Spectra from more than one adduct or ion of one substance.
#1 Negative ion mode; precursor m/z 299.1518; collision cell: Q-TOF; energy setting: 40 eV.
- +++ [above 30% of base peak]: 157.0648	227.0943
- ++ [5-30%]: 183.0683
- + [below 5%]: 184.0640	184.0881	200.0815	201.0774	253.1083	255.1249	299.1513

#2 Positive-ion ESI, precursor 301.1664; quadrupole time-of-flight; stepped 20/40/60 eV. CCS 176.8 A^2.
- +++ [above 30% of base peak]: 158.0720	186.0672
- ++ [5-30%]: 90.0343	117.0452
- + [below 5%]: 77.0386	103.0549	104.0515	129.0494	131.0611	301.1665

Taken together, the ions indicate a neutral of 300.1591 from 299.1518 as [M-H]-; 300.1591 from 301.1664 as [M+H]+.
1. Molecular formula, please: C16H20N4O2
2. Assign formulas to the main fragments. from the [M-H]- precursor, 227.0943 C12H11N4O-, 183.0683 C10H7N4-, 157.0648 C11H9O-
3. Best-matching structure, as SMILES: CCOC1CC(NC(=O)c2ccc(-c3nnc(C)[nH]3)cc2)C1
